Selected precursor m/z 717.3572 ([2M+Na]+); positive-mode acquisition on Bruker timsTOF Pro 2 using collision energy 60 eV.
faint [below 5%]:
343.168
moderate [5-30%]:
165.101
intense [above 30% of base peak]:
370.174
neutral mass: 347.1845
formula: C18H25N3O4
precursor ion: C36H50N6NaO8+
fragments: 370.174 C18H25N3NaO4+, 165.101 C9H13N2O+
groups: amide; urea; benzene ring; piperidine
smiles: C(C)(=O)NC1CCCN(C(=O)NCCc2ccc3c(c2)OCCO3)C1
